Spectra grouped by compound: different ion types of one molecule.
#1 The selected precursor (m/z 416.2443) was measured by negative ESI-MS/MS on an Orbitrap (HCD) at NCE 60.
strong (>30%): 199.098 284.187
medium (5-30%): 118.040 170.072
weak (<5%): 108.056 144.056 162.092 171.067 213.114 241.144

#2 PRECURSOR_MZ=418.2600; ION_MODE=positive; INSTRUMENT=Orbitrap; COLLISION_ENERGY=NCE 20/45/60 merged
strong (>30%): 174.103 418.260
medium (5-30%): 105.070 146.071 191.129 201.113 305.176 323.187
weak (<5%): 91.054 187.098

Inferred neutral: 417.2516 from 416.2443 as [M-H]-; 417.2527 from 418.2600 as [M+H]+
What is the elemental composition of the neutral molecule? C25H31N5O
MS2 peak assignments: from the [M+H]+ precursor, 323.187 C19H23N4O+; 201.113 C11H13N4+; 191.129 C10H15N4+; 174.103 C10H12N3+; 146.071 C8H8N3+
Chemical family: Organoheterocyclic compounds / Piperidines
Assigned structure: O=C(CCc1ccccc1)N1CCCC2(C1)Nc1cccnc1N=C2NC1CCCC1
